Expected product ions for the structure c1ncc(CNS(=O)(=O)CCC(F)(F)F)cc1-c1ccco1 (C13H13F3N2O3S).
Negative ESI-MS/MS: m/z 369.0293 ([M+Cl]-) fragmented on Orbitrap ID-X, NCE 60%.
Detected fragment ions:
dominant [above 30% of base peak]	63.9617,64.9695,144.0443
